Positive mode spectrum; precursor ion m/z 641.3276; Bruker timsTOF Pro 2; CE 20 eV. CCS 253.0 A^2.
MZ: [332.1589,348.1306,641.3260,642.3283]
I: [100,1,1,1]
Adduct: [2M+Na]+
From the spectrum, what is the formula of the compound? C15H23N3O4
Assign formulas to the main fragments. 332.1589 C15H23N3NaO4+
